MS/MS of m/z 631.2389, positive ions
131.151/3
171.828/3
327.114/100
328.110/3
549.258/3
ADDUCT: [2M+Na]+
FORMULA: C16H20N2O2S
FRAGMENTS: 327.114 C16H20N2NaO2S+
INSTRUMENT: Bruker timsTOF Pro 2
COLLISION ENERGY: 60 eV
CCS: 232.0
